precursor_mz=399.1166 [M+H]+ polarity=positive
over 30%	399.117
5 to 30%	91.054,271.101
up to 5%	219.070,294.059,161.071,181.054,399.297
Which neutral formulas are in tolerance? C17H18N8S2 (-0.7 ppm), C11H17F3N8O3S (-0.8 ppm), C14H21F6O4P (+2.9 ppm), C14H26Cl2F2O6 (+4.7 ppm); 94 CHNOPSFCl formulas within 5 ppm
Top-ranked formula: C17H18N8S2
What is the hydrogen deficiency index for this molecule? 13
Write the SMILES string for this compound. Cc1cc(C)n2nc(SCc3nnc(SCc4ccccc4)n3N)nc2n1
Instrument: Orbitrap ID-X
Collision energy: NCE 20
